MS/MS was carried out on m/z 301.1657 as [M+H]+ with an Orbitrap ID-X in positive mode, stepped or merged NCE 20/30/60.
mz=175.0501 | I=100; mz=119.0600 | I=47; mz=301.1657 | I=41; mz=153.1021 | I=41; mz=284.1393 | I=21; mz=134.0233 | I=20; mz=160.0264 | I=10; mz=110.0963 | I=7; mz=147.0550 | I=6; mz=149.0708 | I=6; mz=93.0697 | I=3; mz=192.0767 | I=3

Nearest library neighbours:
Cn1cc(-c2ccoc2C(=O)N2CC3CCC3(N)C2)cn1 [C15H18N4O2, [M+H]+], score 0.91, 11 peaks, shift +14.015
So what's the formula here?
C16H20N4O2
What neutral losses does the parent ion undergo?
H3N (ammonia) to 284.1393
Structure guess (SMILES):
Cn1cc(-c2ccoc2C(=O)N2CC3CCCC3(N)C2)cn1
Record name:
2-[3-(1-methyl-1H-pyrazol-4-yl)furan-2-carbonyl]-octahydrocyclopenta[c]pyrrol-3a-amine
